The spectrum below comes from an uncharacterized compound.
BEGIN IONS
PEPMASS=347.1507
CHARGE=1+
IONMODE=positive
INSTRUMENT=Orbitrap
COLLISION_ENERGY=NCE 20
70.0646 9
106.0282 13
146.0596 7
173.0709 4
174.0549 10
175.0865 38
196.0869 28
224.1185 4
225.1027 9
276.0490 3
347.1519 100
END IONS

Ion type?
[M+H]+
What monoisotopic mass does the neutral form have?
346.1430
Precursor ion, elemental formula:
C20H19N4O2+
Can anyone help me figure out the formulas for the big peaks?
225.1027 C14H13N2O+, 224.1185 C14H14N3+, 196.0869 C12H10N3+, 175.0865 C10H11N2O+, 173.0709 C10H9N2O+, 70.0646 C4H8N+
Calculated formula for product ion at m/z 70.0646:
C4H8N+
m/z 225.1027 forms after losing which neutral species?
C6H6N2O
Class-specific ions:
70.0646 = pyrrolinium (proline/pyrrolidine immonium)
Top-ranked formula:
C20H18N4O2
Note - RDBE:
14
Identify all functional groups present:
amide; benzene ring; pyridine; pyrrolidine
Annotation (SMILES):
O=C(NC1CCN(C(=O)c2ccncc2)C1)c1ccc2ccccc2n1
